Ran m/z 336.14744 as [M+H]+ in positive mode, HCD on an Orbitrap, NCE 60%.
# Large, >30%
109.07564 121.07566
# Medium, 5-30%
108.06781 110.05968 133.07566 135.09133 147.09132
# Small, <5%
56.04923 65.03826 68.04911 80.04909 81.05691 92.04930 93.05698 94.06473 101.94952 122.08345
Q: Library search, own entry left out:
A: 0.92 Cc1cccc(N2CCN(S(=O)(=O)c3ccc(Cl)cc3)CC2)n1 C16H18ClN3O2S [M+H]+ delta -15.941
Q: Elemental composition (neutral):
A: C15H21N5O2S
Q: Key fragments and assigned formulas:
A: 121.07566 C7H9N2+; 109.07564 C6H9N2+; 108.06781 C6H8N2+
Q: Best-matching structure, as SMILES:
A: Cc1ccnc(N2CCN(S(=O)(=O)c3c(C)cnn3C)CC2)c1
